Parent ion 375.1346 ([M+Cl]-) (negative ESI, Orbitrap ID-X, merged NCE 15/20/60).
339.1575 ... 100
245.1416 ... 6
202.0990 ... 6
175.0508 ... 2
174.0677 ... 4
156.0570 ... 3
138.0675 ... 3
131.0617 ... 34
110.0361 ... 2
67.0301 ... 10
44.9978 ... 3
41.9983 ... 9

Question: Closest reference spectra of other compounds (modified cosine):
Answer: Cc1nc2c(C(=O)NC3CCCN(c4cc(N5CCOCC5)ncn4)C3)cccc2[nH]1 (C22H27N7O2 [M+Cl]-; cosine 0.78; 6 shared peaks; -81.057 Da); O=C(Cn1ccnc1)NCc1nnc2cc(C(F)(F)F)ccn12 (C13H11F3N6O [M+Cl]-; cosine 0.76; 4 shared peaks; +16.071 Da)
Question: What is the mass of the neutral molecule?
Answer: 340.1648
Question: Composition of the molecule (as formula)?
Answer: C17H20N6O2
Question: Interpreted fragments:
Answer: 339.1575 C17H19N6O2-, 131.0617 C8H7N2-, 67.0301 C3H3N2-
Question: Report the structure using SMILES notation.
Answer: C(C)N(CCNC(=O)c1ccn[nH]1)C(=O)c1cc(C)cc2cn[nH]c12
